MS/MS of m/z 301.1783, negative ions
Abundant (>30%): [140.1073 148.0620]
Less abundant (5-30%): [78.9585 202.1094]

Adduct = [M-H]-
Candidate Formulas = C15H22N6O (+0.2 ppm), C7H24ClFN10 (-0.7 ppm), C14H26N2O5 (+4.6 ppm); 9 CHNOPSFCl formulas within 5 ppm
Formula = C15H22N6O
Fragments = 202.1094 C10H12N5-
Smiles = O=C(NC(C)(C)C)C1CCN(c2cc(C)nc3ncnn23)C1
Instrument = Orbitrap ID-X
Collision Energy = 45% (normalized)
